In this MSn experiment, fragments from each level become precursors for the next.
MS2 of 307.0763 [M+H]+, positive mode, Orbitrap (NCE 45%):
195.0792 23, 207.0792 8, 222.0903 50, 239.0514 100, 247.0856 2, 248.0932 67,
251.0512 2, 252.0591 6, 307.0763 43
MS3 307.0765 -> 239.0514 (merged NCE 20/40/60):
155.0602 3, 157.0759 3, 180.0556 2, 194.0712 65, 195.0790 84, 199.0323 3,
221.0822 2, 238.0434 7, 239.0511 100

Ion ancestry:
C15H11N6S+ -(C2H2N3)-> C13H9N3S+
Question: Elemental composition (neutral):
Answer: C15H10N6S
Question: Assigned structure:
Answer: Cc1cc(Sc2ncn[nH]2)n2c(nc3ccccc32)c1C#N
Question: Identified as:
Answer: 3-methyl-1-(1H-1,2,4-triazol-5-ylsulfanyl)pyrido[1,2-a]benzimidazole-4-carbonitrile
